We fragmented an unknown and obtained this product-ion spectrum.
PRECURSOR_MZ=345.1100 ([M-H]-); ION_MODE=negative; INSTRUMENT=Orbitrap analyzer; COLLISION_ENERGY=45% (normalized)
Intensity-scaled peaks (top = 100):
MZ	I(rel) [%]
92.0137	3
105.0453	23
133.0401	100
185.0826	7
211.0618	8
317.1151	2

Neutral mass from [M-H]-: 345.1100 + 1.0073 = 346.1173 Da.
Tolerance 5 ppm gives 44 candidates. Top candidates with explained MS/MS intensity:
C10H18N8O4S +0.3 ppm, 100%
C14H19FN2O7 -1.0 ppm, 100%
C18H14N6O2 -1.6 ppm, 100%
C10H16ClFN10O -2.4 ppm, 100%
C15H23FN2O2S2 -3.5 ppm, 100%
Tie-break: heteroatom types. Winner C18H14N6O2 (-1.6 ppm, RDBE 15); runner-up C10H18N8O4S needs more element kinds.
Going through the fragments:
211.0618 C11H7N4O-, loss of C7H6N2O
185.0826 C10H9N4-, loss of C8H4N2O2
133.0401 C7H5N2O-, loss of C11H8N4O
105.0453 C6H5N2-, loss of C12H8N4O2
Structural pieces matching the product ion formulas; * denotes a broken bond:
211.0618 *C(=O)Nc1ccc(Nc2ncccn2)cc1
185.0826 *Nc1ccc(Nc2ncccn2)cc1
133.0401 *c1cn[nH]c1-c1ccco1
105.0453 *Nc1ccc(N*)cc1
The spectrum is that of 5-(furan-2-yl)-N-{4-[(pyrimidin-2-yl)amino]phenyl}-1H-pyrazole-4-carboxamide, C18H14N6O2, SMILES O=C(Nc1ccc(Nc2ncccn2)cc1)c1cn[nH]c1-c1ccco1.
